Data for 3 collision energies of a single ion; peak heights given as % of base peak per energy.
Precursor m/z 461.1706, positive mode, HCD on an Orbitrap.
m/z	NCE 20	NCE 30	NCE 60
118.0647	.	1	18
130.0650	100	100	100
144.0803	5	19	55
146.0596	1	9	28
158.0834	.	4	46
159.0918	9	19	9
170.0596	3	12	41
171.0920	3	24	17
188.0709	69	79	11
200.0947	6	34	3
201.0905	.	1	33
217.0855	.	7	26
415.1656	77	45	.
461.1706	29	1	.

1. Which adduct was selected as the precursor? [M+H]+
2. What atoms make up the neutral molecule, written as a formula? C26H24N2O6
3. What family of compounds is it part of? Organic acids and derivatives > Carboxylic acids and derivatives
4. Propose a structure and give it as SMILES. Cc1c(OCC(=O)NC(Cc2c[nH]c3ccccc23)C(=O)O)ccc2c3c(c(=O)oc12)CCC3
5. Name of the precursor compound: EiM07-17170
